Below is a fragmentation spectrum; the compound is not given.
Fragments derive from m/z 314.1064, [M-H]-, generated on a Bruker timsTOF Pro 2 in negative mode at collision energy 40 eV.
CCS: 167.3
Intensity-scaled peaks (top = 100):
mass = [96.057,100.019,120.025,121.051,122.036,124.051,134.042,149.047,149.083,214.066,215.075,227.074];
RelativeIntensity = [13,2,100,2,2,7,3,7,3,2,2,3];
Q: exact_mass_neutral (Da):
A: 315.1132
Q: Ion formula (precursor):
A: C15H13FN5O2-
Q: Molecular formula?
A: C15H14FN5O2
Q: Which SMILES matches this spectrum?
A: Cc1n[nH]c(C2CN(C(=O)c3cccc(F)c3C#N)CCO2)n1
